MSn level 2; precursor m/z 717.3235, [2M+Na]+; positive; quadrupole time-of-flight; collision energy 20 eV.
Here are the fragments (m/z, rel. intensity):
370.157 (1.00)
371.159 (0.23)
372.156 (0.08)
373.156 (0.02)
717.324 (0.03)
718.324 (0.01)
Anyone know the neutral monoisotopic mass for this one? 347.1667
Formula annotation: C18H25N3O2S
Looking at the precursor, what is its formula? C36H50N6NaO4S2+
